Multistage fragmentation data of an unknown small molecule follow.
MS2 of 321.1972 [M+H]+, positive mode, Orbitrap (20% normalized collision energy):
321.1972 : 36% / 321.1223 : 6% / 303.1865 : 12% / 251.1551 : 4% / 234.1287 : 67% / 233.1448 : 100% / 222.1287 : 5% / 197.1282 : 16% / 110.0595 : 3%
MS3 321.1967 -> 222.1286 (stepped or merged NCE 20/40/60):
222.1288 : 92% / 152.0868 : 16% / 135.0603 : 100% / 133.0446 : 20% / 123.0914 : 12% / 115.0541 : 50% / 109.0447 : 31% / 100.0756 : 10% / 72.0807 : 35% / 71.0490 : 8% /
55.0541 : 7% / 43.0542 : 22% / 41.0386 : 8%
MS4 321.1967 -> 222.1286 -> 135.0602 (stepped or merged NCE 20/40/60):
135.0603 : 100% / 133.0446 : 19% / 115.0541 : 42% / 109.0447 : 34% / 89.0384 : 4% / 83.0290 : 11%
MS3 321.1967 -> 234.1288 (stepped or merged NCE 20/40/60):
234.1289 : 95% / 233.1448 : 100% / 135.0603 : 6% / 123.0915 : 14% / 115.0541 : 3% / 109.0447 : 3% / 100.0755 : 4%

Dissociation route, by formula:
C18H26FN2O2+ -(C5H9NO)-> C13H17FNO+ -(C4H9NO)-> C9H8F+
C18H26FN2O2+ -(C4H9NO)-> C14H17FNO+
Which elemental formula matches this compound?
C18H25FN2O2
Assigned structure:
CC(C)C(=O)NCC(Cc1cccc(F)c1)N1CCCCC1=O
